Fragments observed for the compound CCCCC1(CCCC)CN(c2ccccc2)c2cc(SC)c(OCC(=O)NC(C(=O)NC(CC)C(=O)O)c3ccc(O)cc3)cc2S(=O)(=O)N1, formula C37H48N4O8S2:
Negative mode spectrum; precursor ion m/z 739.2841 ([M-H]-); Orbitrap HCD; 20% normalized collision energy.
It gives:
121.029[6],133.029[21],188.034[9],190.086[100],234.076[48],739.284[5] "C37H47N4O8S2-"
